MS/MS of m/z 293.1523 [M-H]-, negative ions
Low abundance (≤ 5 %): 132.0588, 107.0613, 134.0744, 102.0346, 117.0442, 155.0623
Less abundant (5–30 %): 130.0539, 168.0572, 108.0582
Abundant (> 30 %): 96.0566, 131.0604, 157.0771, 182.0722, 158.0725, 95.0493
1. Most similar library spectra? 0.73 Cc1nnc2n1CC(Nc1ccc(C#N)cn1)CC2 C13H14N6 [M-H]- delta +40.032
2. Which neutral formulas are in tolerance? C16H18N6 (+1.0 ppm), C15H22N2O4 (+5.5 ppm), C12H24ClFN4O (-9.1 ppm); 21 CHNOPSFCl formulas within 10 ppm
3. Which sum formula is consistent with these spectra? C16H18N6
4. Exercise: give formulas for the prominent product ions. 182.0722 C11H8N3-, 158.0725 C9H8N3-, 157.0771 C10H9N2-, 131.0604 C8H7N2-, 96.0566 C4H6N3-
5. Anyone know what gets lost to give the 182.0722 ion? C5H9N3
6. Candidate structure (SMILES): Cc1nc2n(n1)CC(Nc1nc3ccccc3nc1C)CC2
7. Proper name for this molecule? 3-methyl-N-{2-methyl-5H,6H,7H,8H-[1,2,4]triazolo[1,5-a]pyridin-6-yl}quinoxalin-2-amine
8. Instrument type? Bruker timsTOF Pro 2
9. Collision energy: 60 eV
10. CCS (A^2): 173.6
